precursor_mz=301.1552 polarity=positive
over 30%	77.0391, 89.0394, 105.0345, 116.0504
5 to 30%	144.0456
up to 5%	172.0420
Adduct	[M+H]+
Formula	C17H20N2O3
Diagnostic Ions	77.0391 = phenyl
Smiles	O=C(c1ncoc1-c1ccccc1)N1CCCCC(CO)C1
Instrument	Bruker timsTOF Pro 2
Collision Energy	60 eV
Ccs	166.9
